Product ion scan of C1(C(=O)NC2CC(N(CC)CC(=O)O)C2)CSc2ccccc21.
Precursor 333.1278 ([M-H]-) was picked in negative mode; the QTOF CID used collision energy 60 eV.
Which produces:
| m/z | rel. int. | ion |
|---|---|---|
| 135.0280 | 100 | C8H7S- |
| 133.0120 | 13 | C8H5S- |
| 102.0580 | 10 | C4H8NO2- |
| 163.0217 | 7 | C9H7OS- |
| 133.0152 | 2 |  |
Ion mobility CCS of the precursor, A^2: 181.1
